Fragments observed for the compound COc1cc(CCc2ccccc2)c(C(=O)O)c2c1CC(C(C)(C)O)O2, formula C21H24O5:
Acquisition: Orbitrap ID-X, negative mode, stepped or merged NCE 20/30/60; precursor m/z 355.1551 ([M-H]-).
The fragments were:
masses = [355.1524, 311.1636, 241.1227, 135.0451, 207.1022, 293.1535, 237.0912, 253.1225, 192.0788, 107.0501, 226.0994, 225.0914]
heights = [100, 90, 76, 39, 38, 26, 20, 19, 14, 13, 12, 8]
ion = ["", "C20H23O3-", "C16H17O2-", "C8H7O2-", "C12H15O3-", "C20H21O2-", "C16H13O2-", "C17H17O2-", "C11H12O3-", "C7H7O-", "C15H14O2-", "C15H13O2-"]
